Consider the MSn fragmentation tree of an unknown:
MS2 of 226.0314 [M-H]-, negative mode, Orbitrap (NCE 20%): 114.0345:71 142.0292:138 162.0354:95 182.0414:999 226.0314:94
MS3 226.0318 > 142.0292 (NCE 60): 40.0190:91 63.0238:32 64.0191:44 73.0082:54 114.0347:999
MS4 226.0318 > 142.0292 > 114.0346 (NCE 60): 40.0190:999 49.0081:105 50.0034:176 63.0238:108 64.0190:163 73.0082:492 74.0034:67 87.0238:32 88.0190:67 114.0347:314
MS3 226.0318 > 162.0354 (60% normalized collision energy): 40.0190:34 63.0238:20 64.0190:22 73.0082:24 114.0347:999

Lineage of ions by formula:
C10H6F2NO3- -(CH2F2O2)-> C9H4NO- -(CO)-> C8H4N-
C10H6F2NO3- -(CHFO2)-> C9H5FNO-
{"formula": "C10H7F2NO3", "smiles": "O=C(O)c1cc2c(OC(F)F)cccc2[nH]1"}
